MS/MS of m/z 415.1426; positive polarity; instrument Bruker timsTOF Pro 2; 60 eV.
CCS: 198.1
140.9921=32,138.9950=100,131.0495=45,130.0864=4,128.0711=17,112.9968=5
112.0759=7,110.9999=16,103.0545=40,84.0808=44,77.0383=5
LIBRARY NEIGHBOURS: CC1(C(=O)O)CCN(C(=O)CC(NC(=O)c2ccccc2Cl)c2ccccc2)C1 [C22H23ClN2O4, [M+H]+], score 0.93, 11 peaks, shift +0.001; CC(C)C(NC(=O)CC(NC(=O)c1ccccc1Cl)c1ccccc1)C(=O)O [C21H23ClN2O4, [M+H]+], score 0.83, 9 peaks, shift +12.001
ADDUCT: [M+H]+
CANDIDATE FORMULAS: C18H24FN2O6P (-0.7 ppm), C22H23ClN2O4 (+1.7 ppm), C13H27N4O7PS (+3.7 ppm), C12H26ClF3N4O4S (+9.1 ppm); 190 CHNOPSFCl formulas within 10 ppm
FORMULA: C22H23ClN2O4
FRAGMENTS: 138.9950 C7H4ClO+; 131.0495 C9H7O+; 128.0711 C6H10NO2+; 112.0759 C6H10NO+; 110.9999 C6H4Cl+; 103.0545 C8H7+; 84.0808 C5H10N+; 77.0383 C6H5+
SMILES: O=C(NC(CC(=O)N1CCCC(C(=O)O)C1)c1ccccc1)c1ccccc1Cl
NAME: 1-{3-[(2-chlorophenyl)formamido]-3-phenylpropanoyl}piperidine-3-carboxylic acid
